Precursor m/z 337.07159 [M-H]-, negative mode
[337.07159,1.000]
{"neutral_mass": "338.0790", "formula": "C19H14O6", "instrument": "Orbitrap ID-X", "collision_energy": "NCE 20"}
